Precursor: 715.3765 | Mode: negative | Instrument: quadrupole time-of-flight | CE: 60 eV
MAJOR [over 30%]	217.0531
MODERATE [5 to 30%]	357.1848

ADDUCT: [2M-H]-
FORMULA: C18H23FN6O
SMILES: CN1CCC2(CCN(C(=O)NCc3nc(-c4ccc(F)cc4)n[nH]3)C2)C1
NAME: N-{[3-(4-fluorophenyl)-1H-1,2,4-triazol-5-yl]methyl}-7-methyl-2,7-diazaspiro[4.4]nonane-2-carboxamide
